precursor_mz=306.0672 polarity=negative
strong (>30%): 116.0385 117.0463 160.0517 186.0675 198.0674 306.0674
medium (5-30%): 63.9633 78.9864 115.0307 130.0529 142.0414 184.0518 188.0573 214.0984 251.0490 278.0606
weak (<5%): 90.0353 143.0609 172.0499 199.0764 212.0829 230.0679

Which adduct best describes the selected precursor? [M-H]-. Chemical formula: C12H13N5O3S. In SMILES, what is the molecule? O=C(NC1CCS(=O)(=O)C1)c1cccc(-n2cnnn2)c1. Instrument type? Bruker timsTOF Pro 2. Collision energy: 20/40/60 eV combined. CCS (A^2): 170.8.
